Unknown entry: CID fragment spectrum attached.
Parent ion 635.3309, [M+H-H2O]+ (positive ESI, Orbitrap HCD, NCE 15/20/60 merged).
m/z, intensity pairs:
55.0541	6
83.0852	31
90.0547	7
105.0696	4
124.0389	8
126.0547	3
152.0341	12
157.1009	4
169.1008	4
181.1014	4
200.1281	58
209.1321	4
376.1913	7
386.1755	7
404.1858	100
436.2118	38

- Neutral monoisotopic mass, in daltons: 652.3360
- What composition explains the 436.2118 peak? C26H30NO5+
- Proposed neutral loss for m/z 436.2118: C10H17NO3
- From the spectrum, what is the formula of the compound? C36H48N2O9
- Which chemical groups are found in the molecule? ester, amide, lactam, ketone, alcohol, methoxy
- Predicted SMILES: COC1C=CC=CC=CCC(OC(=O)C(C)NC(=O)C2CCCCC2)C(C)C(O)C(C)=CCCC2=C(O)C(=O)C=C(NC(=O)C1)C2=O
- Putative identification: Hydroxymycotrienin A
